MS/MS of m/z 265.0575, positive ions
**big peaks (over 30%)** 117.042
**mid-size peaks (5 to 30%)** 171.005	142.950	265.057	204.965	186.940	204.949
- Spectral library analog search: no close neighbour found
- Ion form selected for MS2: [M+Na]+
- Monoisotopic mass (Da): 242.0691
- Possible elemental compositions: C8H10F4N2O2 (+1.8 ppm), C11H12F2N2S (-2.7 ppm), C13H10N2O3 (-3.6 ppm), C6H15FN4OS2 (+4.7 ppm); 11 CHNOPSFCl formulas within 5 ppm
- Molecular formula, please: C13H10N2O3
- Composition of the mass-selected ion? C13H10N2NaO3+
- Output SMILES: OC(=O)c1ccccc1C(=O)Nc1ccccn1
- Instrument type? Orbitrap ID-X
- Which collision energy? 20% (normalized)
